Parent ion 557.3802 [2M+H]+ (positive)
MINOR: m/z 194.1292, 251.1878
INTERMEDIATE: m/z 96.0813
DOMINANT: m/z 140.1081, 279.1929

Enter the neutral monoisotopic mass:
278.1855
Formula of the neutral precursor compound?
C13H22N6O
Give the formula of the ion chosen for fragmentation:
C26H45N12O2+
Annotation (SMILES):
CN1CCC(CC(=O)N2CCCC2c2nnn[nH]2)CC1
MS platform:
Bruker timsTOF Pro 2
Energy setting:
stepped 20/40/60 eV
Collision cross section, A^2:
275.4
